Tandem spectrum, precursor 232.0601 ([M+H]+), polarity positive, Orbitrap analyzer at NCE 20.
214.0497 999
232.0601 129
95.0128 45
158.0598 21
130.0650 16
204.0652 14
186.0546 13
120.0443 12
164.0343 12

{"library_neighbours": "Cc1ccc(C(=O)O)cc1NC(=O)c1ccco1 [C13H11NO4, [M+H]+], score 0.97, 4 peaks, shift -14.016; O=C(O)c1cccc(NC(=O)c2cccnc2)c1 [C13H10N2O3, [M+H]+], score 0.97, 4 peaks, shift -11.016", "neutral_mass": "231.0532", "formula": "C12H9NO4", "fragments": "214.0497 C12H8NO3+, 95.0128 C5H3O2+", "groups": "carboxylic acid; amide; benzene ring; furan", "name": "3-(furan-2-amido)benzoic acid", "smiles": "c1ccoc1C(=O)Nc1cccc(C(=O)O)c1"}
